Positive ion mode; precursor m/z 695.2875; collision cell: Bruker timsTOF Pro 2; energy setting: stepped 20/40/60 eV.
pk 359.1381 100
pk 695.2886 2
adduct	[2M+Na]+
formula	C17H21FN2O4
precursor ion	C34H42F2N4NaO8+
fragments	359.1381 C17H21FN2NaO4+
rdbe	8
